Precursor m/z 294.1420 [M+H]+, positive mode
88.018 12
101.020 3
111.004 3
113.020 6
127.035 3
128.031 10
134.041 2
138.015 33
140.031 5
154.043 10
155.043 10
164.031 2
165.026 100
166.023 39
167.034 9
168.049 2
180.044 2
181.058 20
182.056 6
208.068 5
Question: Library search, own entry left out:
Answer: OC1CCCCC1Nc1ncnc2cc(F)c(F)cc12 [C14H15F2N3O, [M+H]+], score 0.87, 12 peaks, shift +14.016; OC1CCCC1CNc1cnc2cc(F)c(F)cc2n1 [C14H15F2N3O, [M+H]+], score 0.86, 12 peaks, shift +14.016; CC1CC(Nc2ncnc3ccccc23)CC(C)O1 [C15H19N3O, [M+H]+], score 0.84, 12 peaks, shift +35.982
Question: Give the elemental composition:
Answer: C15H17F2N3O
Question: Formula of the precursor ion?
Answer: C15H18F2N3O+
Question: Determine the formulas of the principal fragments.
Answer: 208.068 C10H8F2N3+; 165.026 C8H3F2N2+
Question: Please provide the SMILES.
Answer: OCCN(c1cnc2cc(F)c(F)cc2n1)C1CCCC1
Question: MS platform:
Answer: Bruker timsTOF Pro 2
Question: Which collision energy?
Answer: 60 eV
Question: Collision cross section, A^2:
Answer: 164.6
